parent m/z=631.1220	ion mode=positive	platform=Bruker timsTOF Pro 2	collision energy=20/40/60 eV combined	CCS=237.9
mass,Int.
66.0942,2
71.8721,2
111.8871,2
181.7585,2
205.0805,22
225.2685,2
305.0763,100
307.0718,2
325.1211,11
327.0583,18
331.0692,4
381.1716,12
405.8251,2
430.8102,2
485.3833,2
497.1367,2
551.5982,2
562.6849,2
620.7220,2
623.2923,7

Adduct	[2M+Na]+
Formula	C18H12N2OS
Precursor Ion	C36H24N4NaO2S2+
Smiles	C#Cc1cccc(NC(=O)c2csc(-c3ccccc3)n2)c1
